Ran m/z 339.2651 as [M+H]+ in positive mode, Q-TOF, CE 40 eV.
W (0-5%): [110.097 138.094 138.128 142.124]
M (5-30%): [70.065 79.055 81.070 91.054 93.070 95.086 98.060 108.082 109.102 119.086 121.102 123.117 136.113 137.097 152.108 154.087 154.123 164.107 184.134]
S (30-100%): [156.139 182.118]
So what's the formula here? C19H34N2O3
Assigned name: 2-(oxan-4-yl)-N-{[2-(propan-2-yl)oxan-3-yl]methyl}pyrrolidine-1-carboxamide
What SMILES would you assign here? CC(C)C1OCCCC1CNC(=O)N1CCCC1C1CCOCC1
